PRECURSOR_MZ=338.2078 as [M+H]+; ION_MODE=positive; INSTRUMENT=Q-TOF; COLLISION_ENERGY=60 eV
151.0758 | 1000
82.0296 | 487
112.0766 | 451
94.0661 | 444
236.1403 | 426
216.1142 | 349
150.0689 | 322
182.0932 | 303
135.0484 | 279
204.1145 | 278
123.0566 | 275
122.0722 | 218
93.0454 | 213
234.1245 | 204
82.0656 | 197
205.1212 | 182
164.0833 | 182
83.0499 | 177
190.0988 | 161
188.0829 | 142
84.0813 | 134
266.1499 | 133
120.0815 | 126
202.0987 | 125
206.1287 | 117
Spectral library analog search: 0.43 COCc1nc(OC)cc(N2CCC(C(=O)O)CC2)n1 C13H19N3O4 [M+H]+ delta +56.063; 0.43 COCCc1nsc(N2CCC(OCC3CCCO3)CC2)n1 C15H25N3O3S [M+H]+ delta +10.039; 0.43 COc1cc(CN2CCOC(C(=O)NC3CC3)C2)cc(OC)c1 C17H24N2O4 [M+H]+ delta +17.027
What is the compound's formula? C17H27N3O4
Main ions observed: 236.1403 C12H18N3O2+; 216.1142 C12H14N3O+; 204.1145 C11H14N3O+; 182.0932 C8H12N3O2+; 151.0758 C9H11O2+; 150.0689 C7H8N3O+; 112.0766 C6H10NO+; 94.0661 C6H8N+
Proposed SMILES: CCOC1CC(O)C12CCN(c1cc(OC)nc(COC)n1)CC2
